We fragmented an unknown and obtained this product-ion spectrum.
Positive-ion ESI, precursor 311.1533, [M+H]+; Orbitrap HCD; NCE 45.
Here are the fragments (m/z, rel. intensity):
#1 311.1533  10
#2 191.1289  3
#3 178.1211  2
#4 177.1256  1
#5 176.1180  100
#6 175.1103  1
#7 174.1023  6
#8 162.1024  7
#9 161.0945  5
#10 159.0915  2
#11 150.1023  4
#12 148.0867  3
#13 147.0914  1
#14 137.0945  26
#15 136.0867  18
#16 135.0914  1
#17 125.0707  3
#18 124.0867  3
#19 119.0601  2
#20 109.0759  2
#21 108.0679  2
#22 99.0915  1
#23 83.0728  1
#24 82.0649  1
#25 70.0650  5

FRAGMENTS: 176.1180 C10H14N3+; 174.1023 C10H12N3+; 162.1024 C9H12N3+; 161.0945 C9H11N3+; 150.1023 C8H12N3+; 137.0945 C7H11N3+; 136.0867 C7H10N3+; 70.0650 C4H8N+
FORMULA: C14H22N4O2S
RDBE: 6
GROUPS: aniline nitrogen; sulfonamide; pyrrolidine; pyrimidine
SMILES: Cc1cc(C)nc(N2CCC(N(C)S(=O)(=O)C3CC3)C2)n1
